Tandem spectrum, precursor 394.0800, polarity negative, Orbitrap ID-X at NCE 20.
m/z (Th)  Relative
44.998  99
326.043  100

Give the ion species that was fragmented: [M+HCOO]-
What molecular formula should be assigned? C14H20FNO4S2
